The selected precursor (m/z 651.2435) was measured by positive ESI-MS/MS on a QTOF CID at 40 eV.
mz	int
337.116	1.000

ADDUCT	[2M+Na]+
FORMULA	C17H18N2O4
